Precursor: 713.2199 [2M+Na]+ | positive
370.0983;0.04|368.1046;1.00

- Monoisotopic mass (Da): 345.1147
- What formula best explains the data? C17H19N3O3S
- Instrument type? Bruker timsTOF Pro 2
- Which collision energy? 40 eV
- Collision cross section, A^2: 252.2
